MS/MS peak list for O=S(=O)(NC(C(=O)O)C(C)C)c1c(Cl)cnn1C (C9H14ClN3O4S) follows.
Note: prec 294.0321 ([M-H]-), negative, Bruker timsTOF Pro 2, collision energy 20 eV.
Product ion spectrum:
strong (>30%): 178.9687 193.9800 294.0323
medium (5-30%): 115.0063
weak (<5%): 87.9949
CCS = 163.7
